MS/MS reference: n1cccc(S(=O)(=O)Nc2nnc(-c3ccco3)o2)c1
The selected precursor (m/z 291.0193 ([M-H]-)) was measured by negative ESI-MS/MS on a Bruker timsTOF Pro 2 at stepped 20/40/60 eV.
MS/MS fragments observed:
- Dominant [30-100%]: 141.997 [C5H4NO2S-]	182.003	291.020 [C11H7N4O4S-]	78.036 [C5H4N-]
- Intermediate [5-30%]: 149.023	118.042
- Minor [0-5%]: 103.969	79.019	94.030
